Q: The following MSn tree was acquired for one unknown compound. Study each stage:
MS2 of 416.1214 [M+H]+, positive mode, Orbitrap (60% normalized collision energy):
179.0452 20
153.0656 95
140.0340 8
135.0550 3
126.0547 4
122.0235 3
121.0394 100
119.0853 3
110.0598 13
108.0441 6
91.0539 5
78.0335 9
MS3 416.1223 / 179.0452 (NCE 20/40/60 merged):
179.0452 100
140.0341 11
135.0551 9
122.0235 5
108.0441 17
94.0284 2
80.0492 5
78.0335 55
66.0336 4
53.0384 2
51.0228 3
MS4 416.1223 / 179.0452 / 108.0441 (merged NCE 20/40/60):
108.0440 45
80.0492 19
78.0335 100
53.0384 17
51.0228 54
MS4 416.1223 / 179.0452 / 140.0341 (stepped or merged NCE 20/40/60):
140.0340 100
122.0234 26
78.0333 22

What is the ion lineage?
C21H17F3N3O3+, minus C13H10F3N gives C8H7N2O3+, minus C2HNO2 gives C6H6NO+
C21H17F3N3O3+, minus C13H10F3N gives C8H7N2O3+, minus C2HN gives C6H6NO3+
Which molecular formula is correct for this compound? C21H16F3N3O3
What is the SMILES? O(C)c1ccncc1C(=O)NC(=O)Nc1ccc(-c2ccccc2)c(C(F)(F)F)c1
What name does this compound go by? S1P1 Agonist III
